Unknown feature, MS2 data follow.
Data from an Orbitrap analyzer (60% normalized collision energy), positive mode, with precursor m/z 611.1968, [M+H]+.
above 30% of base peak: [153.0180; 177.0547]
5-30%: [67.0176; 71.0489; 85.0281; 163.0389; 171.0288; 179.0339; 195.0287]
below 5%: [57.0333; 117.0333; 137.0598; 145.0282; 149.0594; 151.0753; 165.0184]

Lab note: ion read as [M+H]+, so M = 611.1968 - 1.0073 = 610.1895 Da.
Neutral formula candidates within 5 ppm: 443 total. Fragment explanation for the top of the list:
C26H36F2O12S 0.0 ppm, 100%
C22H27FN10O10 -0.1 ppm, 100%
C26H30N10O4S2 +0.4 ppm, 100%
C28H34O15 -0.4 ppm, 100%
Tied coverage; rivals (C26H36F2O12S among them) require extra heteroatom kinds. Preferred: C28H34O15, -0.4 ppm, RDBE 12.
The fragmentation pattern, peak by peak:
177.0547 C10H9O3+, loss of C18H26O12
171.0288 C7H7O5+, loss of C21H28O10
163.0389 C9H7O3+, loss of C19H28O12
153.0180 C7H5O4+, loss of C21H30O11
85.0281 C4H5O2+, loss of C24H30O13
71.0489 C4H7O+, loss of C24H28O14
67.0176 C4H3O+, loss of C24H32O14
Possible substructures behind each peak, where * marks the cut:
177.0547 *C(=O)CC(*)c1ccc(OC)c(O)c1
163.0389 *c1cc(O)c2c(c1)OC(*)CC2=O
85.0281 *C(C)C(O)C(*)O
Result: hesperidin | C28H34O15 | OC1C(C)OC(OCC2OC(Oc3cc(O)c4c(c3)OC(c3ccc(OC)c(O)c3)CC4=O)C(O)C(O)C2O)C(O)C1O
